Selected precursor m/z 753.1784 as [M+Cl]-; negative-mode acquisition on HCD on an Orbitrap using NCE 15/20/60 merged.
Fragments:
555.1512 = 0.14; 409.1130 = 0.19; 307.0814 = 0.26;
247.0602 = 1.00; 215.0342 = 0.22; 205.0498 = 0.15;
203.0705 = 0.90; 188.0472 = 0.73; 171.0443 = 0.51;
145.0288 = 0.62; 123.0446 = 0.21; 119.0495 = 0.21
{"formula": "C34H38O17", "name": "Aloenin B", "smiles": "COc1cc(-c2c(C)cc(OC3OC(CO)C(O)C(O)C3O)cc2OC2OC(CO)C(O)C(O)C2OC(=O)C=Cc2ccc(O)cc2)oc(=O)c1", "main_genus": "Aloe"}
